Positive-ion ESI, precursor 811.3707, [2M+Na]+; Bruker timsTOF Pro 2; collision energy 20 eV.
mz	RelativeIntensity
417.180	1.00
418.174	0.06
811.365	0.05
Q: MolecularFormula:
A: C23H26N2O4
